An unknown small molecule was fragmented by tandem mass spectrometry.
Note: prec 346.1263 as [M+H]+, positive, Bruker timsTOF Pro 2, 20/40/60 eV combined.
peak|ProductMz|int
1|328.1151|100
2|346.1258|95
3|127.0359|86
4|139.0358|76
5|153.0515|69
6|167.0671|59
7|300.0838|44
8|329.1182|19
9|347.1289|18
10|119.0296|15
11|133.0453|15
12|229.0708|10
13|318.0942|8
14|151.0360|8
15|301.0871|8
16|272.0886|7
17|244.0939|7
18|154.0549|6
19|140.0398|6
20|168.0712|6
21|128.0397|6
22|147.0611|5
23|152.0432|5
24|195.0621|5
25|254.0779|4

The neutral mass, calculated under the [M+H]+ assumption, is 346.1263 - 1.0073 = 345.1190 Da.
Mass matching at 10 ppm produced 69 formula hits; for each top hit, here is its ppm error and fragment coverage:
C12H17F2N7OS +2.0 ppm, 84%
C14H23N3O3S2 +2.7 ppm, 82%
C19H17F2NO3 +4.0 ppm, 88%
C9H24ClN7OS2 +5.2 ppm, 77%
The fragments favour C19H17F2NO3 (+4.0 ppm; RDBE 11).
Main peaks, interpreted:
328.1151 C19H16F2NO2+, loss of water (H2O)
167.0671 C10H9F2+, loss of C9H9NO3
153.0515 C9H7F2+, loss of C10H11NO3
139.0358 C8H5F2+, loss of C11H13NO3
127.0359 C7H5F2+, loss of C12H13NO3
Q: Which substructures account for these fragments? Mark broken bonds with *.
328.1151 *C(=O)c1ccc(C)c(NC(=O)C2(c3ccc(F)cc3F)CCC2)c1
167.0671 *C1(c2ccc(F)cc2F)CCC1
These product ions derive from Cc1ccc(C(=O)O)cc1NC(=O)C1(c2ccc(F)cc2F)CCC1, molecular formula C19H17F2NO3.
